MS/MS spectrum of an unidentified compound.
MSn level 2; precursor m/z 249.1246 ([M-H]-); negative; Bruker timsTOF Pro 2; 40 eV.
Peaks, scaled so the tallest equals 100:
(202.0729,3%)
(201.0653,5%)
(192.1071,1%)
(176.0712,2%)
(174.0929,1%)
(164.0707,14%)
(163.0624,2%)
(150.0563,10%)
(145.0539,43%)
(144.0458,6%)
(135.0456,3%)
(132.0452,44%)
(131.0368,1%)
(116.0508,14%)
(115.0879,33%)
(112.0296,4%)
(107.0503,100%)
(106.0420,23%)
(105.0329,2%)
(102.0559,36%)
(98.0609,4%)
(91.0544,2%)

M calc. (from [M-H]-): 249.1246 + 1.0073 = 250.1319 Da
9 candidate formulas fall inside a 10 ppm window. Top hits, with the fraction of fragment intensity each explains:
C13H18N2O3 +0.5 ppm, 96%
C7H19N6O2P +4.7 ppm, 99%
C11H15FN6 -9.4 ppm, 56%
Equal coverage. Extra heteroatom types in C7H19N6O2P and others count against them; C13H18N2O3 stands (+0.5 ppm, RDBE 6).
Fragment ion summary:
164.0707 C9H10NO2-, loss of C4H7NO
145.0539 C9H7NO-, loss of C4H10NO2
132.0452 C8H6NO-, loss of C5H11NO2
116.0508 C8H6N-, loss of C5H11NO3
115.0879 C5H11N2O-, loss of C8H6O2
107.0503 C7H7O-, loss of C6H10N2O2
106.0420 C7H6O-, loss of C6H11N2O2
This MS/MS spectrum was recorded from CCC(NC(=O)c1cccc(C)c1O)C(=O)NC, which has the formula C13H18N2O3.
